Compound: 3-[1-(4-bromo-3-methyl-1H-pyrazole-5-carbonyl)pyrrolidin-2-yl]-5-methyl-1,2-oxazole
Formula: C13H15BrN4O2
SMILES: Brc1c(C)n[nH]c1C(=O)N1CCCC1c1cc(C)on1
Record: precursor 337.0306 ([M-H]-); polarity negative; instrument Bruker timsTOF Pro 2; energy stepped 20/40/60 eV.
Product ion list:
m/z (Th) = 82.0300; 337.0309; 253.9931; 78.9191; 158.9562
RelativeIntensity = 100; 60; 40; 14; 8
assignment = C4H4NO-; C13H14BrN4O2-; C9H9BrN3O-; Br-; C4H4BrN2-
Collision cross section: 169.5
